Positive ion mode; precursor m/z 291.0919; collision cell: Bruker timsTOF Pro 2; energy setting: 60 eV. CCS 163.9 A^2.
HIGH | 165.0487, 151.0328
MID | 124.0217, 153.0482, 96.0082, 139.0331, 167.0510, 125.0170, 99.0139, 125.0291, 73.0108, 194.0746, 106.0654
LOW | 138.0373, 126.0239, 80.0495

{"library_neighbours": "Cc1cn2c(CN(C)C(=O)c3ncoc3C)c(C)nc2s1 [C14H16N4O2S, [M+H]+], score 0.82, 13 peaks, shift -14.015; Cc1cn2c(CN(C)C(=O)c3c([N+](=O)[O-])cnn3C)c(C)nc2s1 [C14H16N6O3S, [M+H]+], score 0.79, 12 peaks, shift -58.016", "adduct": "[M+H]+", "neutral_mass": "290.0837", "formula": "C13H14N4O2S", "smiles": "O=C(c1ccon1)N(C)Cc1c(C)nc2sc(C)cn12", "name": "N-({2,6-dimethylimidazo[2,1-b][1,3]thiazol-5-yl}methyl)-N-methyl-1,2-oxazole-3-carboxamide"}
